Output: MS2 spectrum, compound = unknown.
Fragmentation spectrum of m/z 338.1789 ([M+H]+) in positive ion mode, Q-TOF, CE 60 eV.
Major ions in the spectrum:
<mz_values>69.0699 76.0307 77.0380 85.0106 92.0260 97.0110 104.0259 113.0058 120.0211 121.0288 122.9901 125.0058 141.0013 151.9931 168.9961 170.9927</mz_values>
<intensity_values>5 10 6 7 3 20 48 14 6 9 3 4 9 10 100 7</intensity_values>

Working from [M+H]+: M = 338.1789 - 1.0073 = 337.1716 Da.
Mass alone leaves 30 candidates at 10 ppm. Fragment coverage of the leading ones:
C11H27N7OS2 -0.7 ppm, 56%
C18H27NO3S +1.4 ppm, 95%
C16H29F2NS2 +2.0 ppm, 51%
C11H24FN7O2S +5.9 ppm, 52%
C14H23N7OS +9.3 ppm, 43%
Formula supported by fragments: C18H27NO3S, +1.4 ppm, RDBE 6.
Working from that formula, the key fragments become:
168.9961 C7H5O3S+, loss of C11H23N
151.9931 C7H4O2S+, loss of C11H24NO
141.0013 C6H5O2S+, loss of C12H23NO
113.0058 C5H5OS+, loss of C13H23NO2
104.0259 C7H4O+, loss of C11H24NO2S
97.0110 C5H5S+, loss of C13H23NO3
77.0380 C6H5+, loss of C12H23NO3S; phenyl
76.0307 C6H4+, loss of C12H24NO3S
69.0699 C5H9+, loss of C13H19NO3S
Fragment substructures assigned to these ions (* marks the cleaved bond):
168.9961 *C(=O)c1ccccc1S(*)(=O)=O
151.9931 *CS(=O)(=O)c1ccccc1*
141.0013 *c1ccccc1S(*)(=O)=O
104.0259 *C(=O)c1ccccc1*
The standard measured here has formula C18H27NO3S and structure CCS(=O)(=O)c1ccccc1C(=O)N(C)C(C)C1CCCCC1.
